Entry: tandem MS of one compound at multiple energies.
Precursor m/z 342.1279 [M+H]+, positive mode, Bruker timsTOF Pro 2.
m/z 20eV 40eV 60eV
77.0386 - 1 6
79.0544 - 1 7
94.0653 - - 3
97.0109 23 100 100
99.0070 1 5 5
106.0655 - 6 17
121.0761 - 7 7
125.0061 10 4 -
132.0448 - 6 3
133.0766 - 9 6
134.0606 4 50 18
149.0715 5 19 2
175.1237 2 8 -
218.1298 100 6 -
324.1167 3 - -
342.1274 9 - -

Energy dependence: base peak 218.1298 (C12H16N3O+) at low CE -> 97.0109 (C5H5S+) at high CE.
1. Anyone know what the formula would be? C18H19N3O2S
2. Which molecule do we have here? N-{2-methyl-6-[3-(propan-2-yl)-1,2,4-oxadiazol-5-yl]phenyl}-2-(thiophen-2-yl)acetamide
3. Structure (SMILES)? CC(C)c1noc(-c2cccc(C)c2NC(=O)Cc2cccs2)n1
